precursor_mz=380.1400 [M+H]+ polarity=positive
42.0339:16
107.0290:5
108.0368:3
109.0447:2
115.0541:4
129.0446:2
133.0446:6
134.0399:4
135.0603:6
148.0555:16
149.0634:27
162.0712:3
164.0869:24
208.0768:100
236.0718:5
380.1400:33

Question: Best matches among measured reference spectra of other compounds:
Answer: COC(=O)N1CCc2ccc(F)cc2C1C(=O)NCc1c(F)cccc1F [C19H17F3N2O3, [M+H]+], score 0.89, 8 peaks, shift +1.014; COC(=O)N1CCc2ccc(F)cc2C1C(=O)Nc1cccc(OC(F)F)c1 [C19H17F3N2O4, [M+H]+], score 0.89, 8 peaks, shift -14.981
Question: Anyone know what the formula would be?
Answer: C21H18FN3O3
Question: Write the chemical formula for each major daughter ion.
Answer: 208.0768 C11H11FNO2+; 164.0869 C10H11FN+; 149.0634 C9H8FN+; 148.0555 C9H7FN+; 42.0339 C2H4N+
Question: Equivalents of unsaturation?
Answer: 14
Question: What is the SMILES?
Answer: COC(=O)N1CCc2ccc(F)cc2C1C(=O)Nc1cccc2cccnc12
Question: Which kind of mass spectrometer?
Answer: Orbitrap ID-X, MSn scans merged into one pseudo-MS2
Question: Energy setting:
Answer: merged NCE 15/20/30/40/60
